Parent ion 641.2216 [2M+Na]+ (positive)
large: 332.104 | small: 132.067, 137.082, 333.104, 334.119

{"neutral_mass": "309.1147", "formula": "C14H19N3O3S", "precursor_ion": "C28H38N6NaO6S2+", "groups": "alcohol, aniline nitrogen, sulfonamide, benzene ring, imidazole", "smiles": "Cc1ccc(CO)cc1NS(=O)(=O)c1cn(C(C)C)cn1", "instrument": "Bruker timsTOF Pro 2", "collision_energy": "20/40/60 eV combined", "ccs": "237.7"}
